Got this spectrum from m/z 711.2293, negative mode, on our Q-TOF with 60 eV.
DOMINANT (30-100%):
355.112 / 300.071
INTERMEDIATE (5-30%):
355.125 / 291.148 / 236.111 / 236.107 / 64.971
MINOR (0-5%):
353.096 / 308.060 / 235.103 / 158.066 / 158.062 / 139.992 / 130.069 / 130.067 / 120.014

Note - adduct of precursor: [2M-H]-
Exact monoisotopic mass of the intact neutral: 356.1195
MolecularFormula: C19H20N2O3S
Formula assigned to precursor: C38H39N4O6S2-
Product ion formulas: 355.112 C19H19N2O3S-, 300.071 C16H14NO3S-, 158.062 C10H8NO-, 130.067 C9H8N-, 120.014 C3H6NO2S-, 64.971 HO2S-
Which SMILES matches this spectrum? O=C(c1cccc(S(=O)(=O)NC2CC2)c1)N1CCc2ccccc2C1
